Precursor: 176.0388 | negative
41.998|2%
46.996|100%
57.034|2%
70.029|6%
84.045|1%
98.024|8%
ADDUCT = [M-H]-
CANDIDATE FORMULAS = C6H11NO3S (+0.6 ppm), C4H5F2N5O (-0.8 ppm), C6H9ClFN3 (-4.7 ppm)
FORMULA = C6H11NO3S
CLASS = Organic acids and derivatives / Carboxylic acids and derivatives
SMILES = OC(=O)C(CCSC)NC=O
NAME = N-formyl-L-methionine
REPORTED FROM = Phaseolus vulgaris, Caenorhabditis elegans
INSTRUMENT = Orbitrap ID-X
COLLISION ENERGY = NCE 60%
